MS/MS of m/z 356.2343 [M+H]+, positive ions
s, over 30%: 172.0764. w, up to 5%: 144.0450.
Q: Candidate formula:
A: C21H29N3O2
Q: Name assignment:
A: 1-ethyl-N-{1-[(oxolan-3-yl)methyl]piperidin-4-yl}-1H-indole-3-carboxamide
Q: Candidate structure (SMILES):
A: CCn1cc(C(=O)NC2CCN(CC3CCOC3)CC2)c2ccccc21
Q: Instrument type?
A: Bruker timsTOF Pro 2
Q: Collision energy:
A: 40 eV
Q: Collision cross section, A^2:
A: 193.2
